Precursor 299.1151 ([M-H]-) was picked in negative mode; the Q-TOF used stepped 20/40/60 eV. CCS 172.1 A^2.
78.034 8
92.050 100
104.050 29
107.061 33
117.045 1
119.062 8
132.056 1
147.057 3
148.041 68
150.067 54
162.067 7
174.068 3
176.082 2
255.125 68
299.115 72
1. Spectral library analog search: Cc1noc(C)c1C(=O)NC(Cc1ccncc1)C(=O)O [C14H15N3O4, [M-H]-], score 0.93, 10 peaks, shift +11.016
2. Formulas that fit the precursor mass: C15H16N4O3 (+0.5 ppm), C10H17ClN8O (+3.3 ppm), C10H16F4N4O2 (+4.8 ppm), C14H20O7 (+4.9 ppm), C8H21N4O6P (+8.3 ppm); 36 CHNOPSFCl formulas within 10 ppm
3. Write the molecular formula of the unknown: C15H16N4O3
4. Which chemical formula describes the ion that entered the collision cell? C15H15N4O3-
5. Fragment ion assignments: 255.125 C14H15N4O-; 148.041 C8H6NO2-; 92.050 C6H6N-
6. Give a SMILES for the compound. Cc1ncc(C(=O)NC(Cc2ccncc2)C(=O)O)c(C)n1
